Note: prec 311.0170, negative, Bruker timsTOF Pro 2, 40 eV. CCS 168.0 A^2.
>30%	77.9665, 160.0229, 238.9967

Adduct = [M-H]-
Candidate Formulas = C12H12N2O4S2 (+1.4 ppm), C7H7F3N6O3S (-3.1 ppm), C7H13ClN6O2S2 (+4.1 ppm), C11H8N2O9 (+4.2 ppm), C17H9FO3S (-4.4 ppm); 89 CHNOPSFCl formulas within 10 ppm
Formula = C12H12N2O4S2
Fragments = 238.9967 C9H7N2O2S2-; 160.0229 C9H6NS-; 77.9665 NO2S-
Rdbe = 8
Groups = carboxylic acid, sulfonamide, benzene ring, thiazole
Smiles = CC(NS(=O)(=O)c1csc(-c2ccccc2)n1)C(=O)O
